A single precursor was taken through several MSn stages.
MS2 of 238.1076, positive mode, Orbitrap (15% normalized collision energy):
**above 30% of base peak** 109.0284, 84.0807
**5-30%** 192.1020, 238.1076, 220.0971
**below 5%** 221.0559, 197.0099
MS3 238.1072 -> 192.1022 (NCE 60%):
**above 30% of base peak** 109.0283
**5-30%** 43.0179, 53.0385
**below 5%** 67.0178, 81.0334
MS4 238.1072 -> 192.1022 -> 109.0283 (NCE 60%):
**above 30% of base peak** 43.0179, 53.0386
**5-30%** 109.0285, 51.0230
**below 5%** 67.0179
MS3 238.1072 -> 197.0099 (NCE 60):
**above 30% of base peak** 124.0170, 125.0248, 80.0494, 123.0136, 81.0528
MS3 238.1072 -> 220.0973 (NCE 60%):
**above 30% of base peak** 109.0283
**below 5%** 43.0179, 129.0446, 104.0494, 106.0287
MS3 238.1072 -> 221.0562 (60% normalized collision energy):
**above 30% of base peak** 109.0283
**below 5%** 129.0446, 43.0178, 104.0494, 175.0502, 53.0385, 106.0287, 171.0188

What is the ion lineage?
C12H16NO4+ -(CH2O2)-> C11H14NO2+ -(C5H9N)-> C6H5O2+
C12H16NO4+ -(CH13O)-> C11H3NO3+
C12H16NO4+ -(H2O)-> C12H14NO3+
Which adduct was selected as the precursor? [M+H]+. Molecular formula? C12H15NO4. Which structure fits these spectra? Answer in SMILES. Cc1occc1C(=O)NC1(C(=O)O)CCCC1.
